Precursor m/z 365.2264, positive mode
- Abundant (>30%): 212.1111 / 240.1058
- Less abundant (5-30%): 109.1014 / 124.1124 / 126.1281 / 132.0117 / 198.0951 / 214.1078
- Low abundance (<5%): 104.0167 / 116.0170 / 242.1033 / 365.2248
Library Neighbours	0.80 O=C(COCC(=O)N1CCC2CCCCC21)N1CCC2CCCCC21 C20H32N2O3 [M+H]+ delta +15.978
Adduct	[M+H]+
Neutral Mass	364.2184
Formula	C20H32N2O2S
Fragments	240.1058 C12H18NO2S+, 212.1111 C11H18NOS+, 124.1124 C8H14N+
Groups	amide, thioether, pyrrolidine
Smiles	N1(C(=O)CSCC(=O)N2CCC3CCCCC32)CCC2CCCCC21
Name	1-(octahydro-1H-indol-1-yl)-2-{[2-(octahydro-1H-indol-1-yl)-2-oxoethyl]sulfanyl}ethan-1-one
Instrument	Bruker timsTOF Pro 2
Collision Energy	40 eV
Ccs	193.5
